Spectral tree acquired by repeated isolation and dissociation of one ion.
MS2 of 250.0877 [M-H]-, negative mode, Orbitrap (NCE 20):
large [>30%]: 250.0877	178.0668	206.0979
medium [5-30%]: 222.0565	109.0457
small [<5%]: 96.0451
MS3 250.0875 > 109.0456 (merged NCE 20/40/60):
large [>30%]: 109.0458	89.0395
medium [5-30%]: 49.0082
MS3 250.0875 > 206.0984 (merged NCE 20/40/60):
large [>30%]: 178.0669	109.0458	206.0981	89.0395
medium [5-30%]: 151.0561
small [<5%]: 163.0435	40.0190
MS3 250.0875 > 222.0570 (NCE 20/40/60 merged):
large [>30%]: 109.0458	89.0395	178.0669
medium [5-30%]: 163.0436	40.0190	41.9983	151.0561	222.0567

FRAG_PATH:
C13H13FNO3- -(C6H7NO3)-> C7H6F-
C13H13FNO3- -(CO2)-> C12H13FNO-
C13H13FNO3- -(C2H4)-> C11H9FNO3-
Formula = C13H14FNO3
Smiles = Cc1cc(F)cc(C(=O)NC2(C(=O)O)CCC2)c1
